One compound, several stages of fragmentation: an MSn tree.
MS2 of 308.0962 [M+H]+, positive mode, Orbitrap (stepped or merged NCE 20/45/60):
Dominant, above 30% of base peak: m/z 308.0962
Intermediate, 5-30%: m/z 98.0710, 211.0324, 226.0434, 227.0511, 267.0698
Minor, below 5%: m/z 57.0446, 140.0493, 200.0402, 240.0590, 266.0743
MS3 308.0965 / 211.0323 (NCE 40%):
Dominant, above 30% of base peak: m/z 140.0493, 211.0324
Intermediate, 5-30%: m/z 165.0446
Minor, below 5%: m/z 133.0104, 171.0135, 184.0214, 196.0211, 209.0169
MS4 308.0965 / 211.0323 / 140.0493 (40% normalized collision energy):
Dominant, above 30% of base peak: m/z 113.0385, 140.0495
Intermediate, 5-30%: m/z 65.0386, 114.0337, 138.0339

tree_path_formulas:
C16H14N5S+, minus C4H7N3 gives C12H7N2S+
1. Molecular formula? C16H13N5S
2. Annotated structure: Cc1cc(N)n(-c2ncnc3scc(-c4ccccc4)c23)n1
